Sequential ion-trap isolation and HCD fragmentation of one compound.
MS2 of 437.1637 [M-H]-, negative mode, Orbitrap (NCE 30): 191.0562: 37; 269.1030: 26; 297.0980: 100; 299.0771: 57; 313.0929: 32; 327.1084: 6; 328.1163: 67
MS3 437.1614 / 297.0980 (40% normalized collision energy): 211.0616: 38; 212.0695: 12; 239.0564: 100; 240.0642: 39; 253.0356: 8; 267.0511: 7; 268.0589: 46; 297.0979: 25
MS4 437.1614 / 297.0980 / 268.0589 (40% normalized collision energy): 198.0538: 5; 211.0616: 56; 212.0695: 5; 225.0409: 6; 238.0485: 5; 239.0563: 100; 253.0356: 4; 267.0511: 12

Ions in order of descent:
C23H22FN4O4-, minus C8H9FO gives C15H13N4O3-, minus C2H5 gives C13H8N4O3-
Question: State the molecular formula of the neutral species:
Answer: C23H23FN4O4
Question: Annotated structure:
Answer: CCOc1cc(C2C(C(=O)OC)=C(C)Nc3ncnn32)ccc1OCc1ccccc1F
